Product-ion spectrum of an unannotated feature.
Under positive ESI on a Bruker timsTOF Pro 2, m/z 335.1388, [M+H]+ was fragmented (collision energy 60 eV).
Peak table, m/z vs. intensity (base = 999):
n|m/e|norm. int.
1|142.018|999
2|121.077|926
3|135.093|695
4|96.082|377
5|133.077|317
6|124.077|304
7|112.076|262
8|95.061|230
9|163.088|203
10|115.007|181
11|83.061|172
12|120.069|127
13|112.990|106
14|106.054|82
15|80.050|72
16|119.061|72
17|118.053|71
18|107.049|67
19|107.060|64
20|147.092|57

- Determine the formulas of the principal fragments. 142.018 C5H5ClN3+, 124.077 C7H10NO+, 112.076 C6H10NO+, 96.082 C6H10N+, 95.061 C5H7N2+
- What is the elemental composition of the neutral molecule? C15H19ClN6O
- How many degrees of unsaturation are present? 9
- Substructure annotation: lactam; aniline nitrogen; imidazole; pyrimidine; aryl chloride
- Translate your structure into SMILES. c1(Cl)cnc(NCC2CCC(=O)N(C)C2c2nccn2C)nc1
